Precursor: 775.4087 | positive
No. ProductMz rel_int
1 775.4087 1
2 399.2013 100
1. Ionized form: [2M+Na]+
2. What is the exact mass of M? 376.2111
3. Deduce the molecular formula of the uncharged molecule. C19H28N4O4
4. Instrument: Bruker timsTOF Pro 2
5. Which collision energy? 20/40/60 eV combined
6. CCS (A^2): 280.0
